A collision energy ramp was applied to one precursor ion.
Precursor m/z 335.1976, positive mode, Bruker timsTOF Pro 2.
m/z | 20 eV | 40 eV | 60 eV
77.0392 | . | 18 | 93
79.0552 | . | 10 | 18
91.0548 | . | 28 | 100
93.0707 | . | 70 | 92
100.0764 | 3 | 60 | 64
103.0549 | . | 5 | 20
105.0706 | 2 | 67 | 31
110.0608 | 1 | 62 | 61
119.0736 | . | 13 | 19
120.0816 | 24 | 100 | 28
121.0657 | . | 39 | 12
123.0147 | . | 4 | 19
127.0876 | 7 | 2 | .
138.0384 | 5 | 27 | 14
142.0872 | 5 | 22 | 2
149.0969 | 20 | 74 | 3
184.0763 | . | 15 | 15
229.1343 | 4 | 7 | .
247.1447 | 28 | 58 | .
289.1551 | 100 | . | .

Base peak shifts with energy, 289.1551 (C16H21N2O3+) first, then 91.0548 (C7H7+) at the top of the ramp.
- Precursor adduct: [M+H]+
- Best-fit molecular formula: C18H26N2O4
- Structure, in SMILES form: CCOCc1ccc(CNC(=O)C2(O)CCCN(C(C)=O)C2)cc1
